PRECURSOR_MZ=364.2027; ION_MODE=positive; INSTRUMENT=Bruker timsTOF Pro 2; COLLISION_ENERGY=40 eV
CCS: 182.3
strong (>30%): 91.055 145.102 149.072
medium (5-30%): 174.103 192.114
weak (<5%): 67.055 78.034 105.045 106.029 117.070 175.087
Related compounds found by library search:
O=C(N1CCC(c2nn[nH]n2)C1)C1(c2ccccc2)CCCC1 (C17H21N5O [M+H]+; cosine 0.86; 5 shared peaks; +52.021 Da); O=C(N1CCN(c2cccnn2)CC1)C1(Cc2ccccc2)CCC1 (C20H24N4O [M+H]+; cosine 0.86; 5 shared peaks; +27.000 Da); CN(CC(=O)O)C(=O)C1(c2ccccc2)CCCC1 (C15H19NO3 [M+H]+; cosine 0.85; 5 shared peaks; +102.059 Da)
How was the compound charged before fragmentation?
[M+H]+
Candidate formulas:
C22H25N3O2 (+2.1 ppm), C9H27F2N9O2S (-6.1 ppm), C15H30FN5S2 (+7.6 ppm); 43 CHNOPSFCl formulas within 10 ppm
What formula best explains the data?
C22H25N3O2
Putative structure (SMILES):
O=C(c1ccccn1)N1CCN(C(=O)C2(c3ccccc3)CCCC2)CC1
